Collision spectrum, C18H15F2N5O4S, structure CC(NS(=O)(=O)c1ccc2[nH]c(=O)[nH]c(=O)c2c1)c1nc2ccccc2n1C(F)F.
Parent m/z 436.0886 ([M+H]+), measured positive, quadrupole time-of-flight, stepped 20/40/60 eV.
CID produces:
mass: 106.0297 119.0610 145.0767 149.0518 161.0351 169.0580 175.0666 177.0298 195.0735 224.9971 436.0892
INTENSITY: 2.1 7.4 51.5 3.5 9.8 17.9 2.3 3.3 100.0 6.9 42.9
annotation: - - - - - [C8H7F2N2+] [C10H8FN2+] - [C10H9F2N2+] [C8H5N2O4S+] [C18H16F2N5O4S+]
Collision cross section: 193.4
